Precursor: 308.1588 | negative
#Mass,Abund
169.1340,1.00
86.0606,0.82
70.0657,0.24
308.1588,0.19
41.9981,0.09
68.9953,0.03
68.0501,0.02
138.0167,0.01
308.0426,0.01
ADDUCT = [M-H]-
NEUTRAL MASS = 309.1664
CANDIDATE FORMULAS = C11H19N9O2 (-0.3 ppm), C18H25ClFN (+0.4 ppm), C13H22F3N3O2 (-1.1 ppm), C16H21F2N3O (+2.6 ppm), C15H26ClF2NO (-3.3 ppm); 9 CHNOPSFCl formulas within 5 ppm
FORMULA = C13H22F3N3O2
PRECURSOR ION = C13H21F3N3O2-
DIAGNOSTIC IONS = 41.9981 = cyanate
RDBE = 3
SMILES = CC(C)C(=O)N1CCCN(C(=O)NC(C)C(F)(F)F)CC1
INSTRUMENT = Orbitrap ID-X
COLLISION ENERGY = merged NCE 20/30/60
